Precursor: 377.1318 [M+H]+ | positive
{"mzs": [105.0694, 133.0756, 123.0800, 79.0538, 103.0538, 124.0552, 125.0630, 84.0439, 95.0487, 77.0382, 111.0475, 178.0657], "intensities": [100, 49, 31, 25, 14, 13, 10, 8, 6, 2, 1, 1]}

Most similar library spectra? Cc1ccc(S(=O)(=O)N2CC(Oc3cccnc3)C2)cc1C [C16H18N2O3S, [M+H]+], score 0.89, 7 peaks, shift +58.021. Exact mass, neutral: 376.1257. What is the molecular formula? C19H21FN2O3S. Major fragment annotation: 105.0694 C8H9+, 103.0538 C8H7+, 79.0538 C6H7+. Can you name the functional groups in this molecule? lactam; sulfonamide; benzene ring; aryl fluoride. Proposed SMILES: c1(F)ccc(N2CC(CNS(=O)(=O)c3ccc(C)c(C)c3)CC2=O)cc1. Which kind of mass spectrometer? Orbitrap ID-X. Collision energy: NCE 60.
